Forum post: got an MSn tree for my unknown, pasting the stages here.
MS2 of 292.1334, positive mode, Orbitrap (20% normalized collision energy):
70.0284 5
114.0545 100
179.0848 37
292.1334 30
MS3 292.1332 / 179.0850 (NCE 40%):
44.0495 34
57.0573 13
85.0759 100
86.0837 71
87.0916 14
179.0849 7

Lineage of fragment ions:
C11H22N3O4S+, minus C5H7NO2 gives C6H15N2O2S+
Which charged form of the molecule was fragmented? [M+H]+
Best-fit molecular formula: C11H21N3O4S
SMILES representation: CCS(=O)(=O)N1CCN(C(=O)N2CCOCC2)CC1
